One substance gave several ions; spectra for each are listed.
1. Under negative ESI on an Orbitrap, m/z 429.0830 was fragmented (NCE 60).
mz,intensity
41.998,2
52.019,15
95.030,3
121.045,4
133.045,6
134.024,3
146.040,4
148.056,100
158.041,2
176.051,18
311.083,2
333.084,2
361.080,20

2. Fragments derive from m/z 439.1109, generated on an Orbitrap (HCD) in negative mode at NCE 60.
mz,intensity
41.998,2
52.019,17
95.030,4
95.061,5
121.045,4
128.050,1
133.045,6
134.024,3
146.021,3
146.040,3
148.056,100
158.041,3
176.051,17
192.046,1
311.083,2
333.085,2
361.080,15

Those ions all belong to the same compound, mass 394.1136 from 429.0830 as [M+Cl]-; 394.1127 from 439.1109 as [M+HCOO]-.
formula	C19H17F3N2O4
fragments	from the [M+Cl]- precursor, 361.080 C18H12F3N2O3-; 148.056 C9H7FN-; 146.040 C9H5FN-; 133.045 C9H6F-; 52.019 C3H2N-
smiles	O=C(OC)N1CCc2ccc(F)cc2C1C(=O)Nc1cccc(OC(F)F)c1
